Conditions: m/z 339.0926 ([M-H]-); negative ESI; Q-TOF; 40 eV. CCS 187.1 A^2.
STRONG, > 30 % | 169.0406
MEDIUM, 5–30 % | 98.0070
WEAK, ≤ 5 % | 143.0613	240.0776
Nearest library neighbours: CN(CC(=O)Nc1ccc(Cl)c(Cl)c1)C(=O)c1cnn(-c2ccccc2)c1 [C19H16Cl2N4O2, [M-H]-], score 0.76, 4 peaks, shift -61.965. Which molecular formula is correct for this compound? C17H16N4O2S. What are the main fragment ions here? 169.0406 C10H5N2O-, 143.0613 C9H7N2-, 98.0070 C4H4NS-. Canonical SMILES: CCNC(=O)c1cc(NC(=O)c2cnc(C)s2)nc2ccccc12.
